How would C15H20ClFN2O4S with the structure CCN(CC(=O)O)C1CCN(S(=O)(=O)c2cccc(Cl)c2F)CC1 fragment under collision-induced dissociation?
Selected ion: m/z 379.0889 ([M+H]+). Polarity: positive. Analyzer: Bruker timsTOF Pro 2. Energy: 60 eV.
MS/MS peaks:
-----
m/z 108.985, Int. 12.4
m/z 128.991, Int. 100.0
m/z 156.997, Int. 26.7
m/z 192.953, Int. 14.6 "C6H3ClFO2S+"
-----
